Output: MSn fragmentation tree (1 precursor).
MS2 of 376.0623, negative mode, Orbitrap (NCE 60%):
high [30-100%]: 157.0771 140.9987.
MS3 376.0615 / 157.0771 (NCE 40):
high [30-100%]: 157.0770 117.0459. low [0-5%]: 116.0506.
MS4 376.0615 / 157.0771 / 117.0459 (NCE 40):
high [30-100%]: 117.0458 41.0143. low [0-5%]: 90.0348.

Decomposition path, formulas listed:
C18H16Cl2N3O2-, minus C8H7Cl2NO2 gives C10H9N2-, minus C3H4 gives C7H5N2-
Adduct	[M+Cl]-
Formula	C18H16ClN3O2
Class	Organoheterocyclic compounds / Quinolines and derivatives
Smiles	COc1ccc(Cl)cc1NC(=O)Nc1cc(C)nc2ccccc12
